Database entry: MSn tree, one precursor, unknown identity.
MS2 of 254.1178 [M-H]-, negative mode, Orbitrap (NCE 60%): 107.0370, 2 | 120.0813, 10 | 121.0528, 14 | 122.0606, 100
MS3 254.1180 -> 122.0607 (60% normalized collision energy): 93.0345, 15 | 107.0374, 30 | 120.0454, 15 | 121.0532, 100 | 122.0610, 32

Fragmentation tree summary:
C16H16NO2- -(C9H8O)-> C7H8NO-
{"formula": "C16H17NO2", "smiles": "c1ccccc1CCC(=O)Nc1cc(C)ccc1O"}
